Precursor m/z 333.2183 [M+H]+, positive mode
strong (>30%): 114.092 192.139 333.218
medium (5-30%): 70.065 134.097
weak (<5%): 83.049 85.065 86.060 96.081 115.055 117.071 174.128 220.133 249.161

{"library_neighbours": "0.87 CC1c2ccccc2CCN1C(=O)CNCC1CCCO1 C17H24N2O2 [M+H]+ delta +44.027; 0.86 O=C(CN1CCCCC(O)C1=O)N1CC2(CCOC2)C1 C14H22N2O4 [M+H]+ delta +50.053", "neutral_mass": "332.2100", "candidate_formulas": "C19H28N2O3 (+3.1 ppm), C9H26F2N8O3 (+4.3 ppm), C19H28F4 (-5.1 ppm); 19 CHNOPSFCl formulas within 10 ppm", "formula": "C19H28N2O3", "rdbe": "7", "smiles": "Cc1ccccc1C1CN(C(=O)CNCC2CCCO2)C(C)CO1", "instrument": "Bruker timsTOF Pro 2", "collision_energy": "stepped 20/40/60 eV", "ccs": "177.9"}
